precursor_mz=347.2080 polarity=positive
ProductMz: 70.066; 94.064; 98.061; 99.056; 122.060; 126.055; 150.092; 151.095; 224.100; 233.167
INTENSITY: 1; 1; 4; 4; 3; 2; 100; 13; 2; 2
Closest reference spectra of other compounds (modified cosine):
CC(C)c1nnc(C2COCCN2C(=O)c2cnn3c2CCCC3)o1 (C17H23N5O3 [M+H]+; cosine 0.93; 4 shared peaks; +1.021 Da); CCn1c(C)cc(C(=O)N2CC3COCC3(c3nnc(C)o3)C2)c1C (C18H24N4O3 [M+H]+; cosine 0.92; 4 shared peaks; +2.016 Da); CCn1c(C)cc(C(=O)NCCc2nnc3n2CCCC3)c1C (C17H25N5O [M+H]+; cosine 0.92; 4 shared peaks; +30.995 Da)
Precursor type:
[M+H]+
What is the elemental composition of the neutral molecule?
C18H26N4O3
Elucidated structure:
CCn1c(C)cc(C(=O)N(C)C2COCC2Oc2cnn(C)c2)c1C
MS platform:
Bruker timsTOF Pro 2
Energy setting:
40 eV
CCS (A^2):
183.0
